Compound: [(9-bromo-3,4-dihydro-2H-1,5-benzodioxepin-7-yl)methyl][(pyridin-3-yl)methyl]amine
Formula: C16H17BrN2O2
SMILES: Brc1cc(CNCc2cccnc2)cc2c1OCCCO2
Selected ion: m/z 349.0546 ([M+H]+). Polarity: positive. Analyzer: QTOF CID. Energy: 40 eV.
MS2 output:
TALL [30-100%] at m/z 240.987 / 212.955 / 94.065.
MEDIUM [5-30%] at m/z 255.997 / 227.965 / 200.956 / 162.067 / 150.068 / 134.073 / 133.065 / 116.062 / 93.058.
SHORT [0-5%] at m/z 144.058.
Collision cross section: 175.2
